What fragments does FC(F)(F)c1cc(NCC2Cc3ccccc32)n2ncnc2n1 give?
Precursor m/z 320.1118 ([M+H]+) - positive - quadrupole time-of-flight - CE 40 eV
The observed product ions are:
	91.0543 / 222 [C7H7+]
	115.0546 / 618 [C9H7+]
	117.0703 / 1000 [C9H9+]
	184.0439 / 27 [C6H4F2N5+]
	204.0497 / 113 [C6H5F3N5+]
Collision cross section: 169.1
